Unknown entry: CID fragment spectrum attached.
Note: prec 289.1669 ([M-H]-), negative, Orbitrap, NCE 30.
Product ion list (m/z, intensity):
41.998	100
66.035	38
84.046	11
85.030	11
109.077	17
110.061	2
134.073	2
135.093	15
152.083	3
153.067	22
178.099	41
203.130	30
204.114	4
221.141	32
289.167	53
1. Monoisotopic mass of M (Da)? 290.1743
2. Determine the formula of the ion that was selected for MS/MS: C15H21N4O2-
3. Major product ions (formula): 221.141 C11H17N4O-, 203.130 C11H15N4-, 178.099 C9H12N3O-, 66.035 C4H4N-, 41.998 CNO-
4. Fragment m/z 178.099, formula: C9H12N3O-
5. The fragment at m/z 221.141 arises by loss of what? C4H4O
6. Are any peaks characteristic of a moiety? 41.998 = cyanate
7. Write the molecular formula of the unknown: C15H22N4O2
8. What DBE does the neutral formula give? 7
9. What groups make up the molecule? amide, piperazine, pyrazole
10. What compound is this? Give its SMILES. CC(C)c1cc(C(=O)N2CCN(C(=O)C3CC3)CC2)n[nH]1
